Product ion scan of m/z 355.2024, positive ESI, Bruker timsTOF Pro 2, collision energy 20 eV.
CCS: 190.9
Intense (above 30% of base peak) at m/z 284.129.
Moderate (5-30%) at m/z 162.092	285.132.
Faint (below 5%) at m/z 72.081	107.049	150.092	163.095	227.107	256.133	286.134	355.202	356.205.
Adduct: [M+H]+
Formula: C21H26N2O3
Precursor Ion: C21H27N2O3+
Fragments: 284.129 C17H18NO3+; 162.092 C10H12NO+; 72.081 C4H10N+
Smiles: COc1ccc(C(CNC(=O)COc2ccccc2)N2CCCC2)cc1
